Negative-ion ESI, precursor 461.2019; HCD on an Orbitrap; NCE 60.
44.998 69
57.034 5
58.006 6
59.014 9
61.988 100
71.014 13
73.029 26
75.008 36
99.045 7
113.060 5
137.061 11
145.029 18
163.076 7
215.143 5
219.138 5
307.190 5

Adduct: [M+HCOO]-
Formula: C20H32O9
Fragments: 75.008 C2H3O3-, 73.029 C3H5O2-, 44.998 CHO2-
Class: Prenol lipids / Terpene lactones
Smiles: C12C(O)C(O)C(C)C3(O)C(O)C(=O)OC(CC4C(C)(O)CC(O)C(O)C41C)C23C
